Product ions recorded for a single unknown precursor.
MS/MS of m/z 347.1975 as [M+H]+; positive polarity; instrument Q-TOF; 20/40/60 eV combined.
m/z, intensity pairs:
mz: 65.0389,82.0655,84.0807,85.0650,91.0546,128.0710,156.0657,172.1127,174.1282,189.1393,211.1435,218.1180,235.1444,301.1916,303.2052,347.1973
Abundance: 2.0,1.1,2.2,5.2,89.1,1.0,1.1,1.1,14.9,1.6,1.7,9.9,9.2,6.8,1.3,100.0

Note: [M+H]+ assumed; M = 347.1975 - 1.0073 = 346.1902 Da.
Got 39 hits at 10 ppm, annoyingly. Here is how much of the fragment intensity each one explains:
C12H26N8O2S +0.8 ppm, 99%
C19H26N2O4 +2.8 ppm, 100%
C12H23FN8O3 +7.2 ppm, 99%
Final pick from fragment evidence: C19H26N2O4, at +2.8 ppm, RDBE 8.
Here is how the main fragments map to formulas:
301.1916 C18H25N2O2+, loss of formic acid (or H2O + CO) (CH2O2)
235.1444 C13H19N2O2+, loss of C6H8O2
218.1180 C13H16NO2+, loss of C6H11NO2
174.1282 C12H16N+, loss of C7H11NO4
91.0546 C7H7+, loss of C12H20N2O4; benzyl/tropylium
85.0650 C5H9O+, loss of C14H18N2O3
Formula C19H26N2O4 - structure O=C(NC1(C(=O)O)CCCN(Cc2ccccc2)C1)C1CCCCO1.
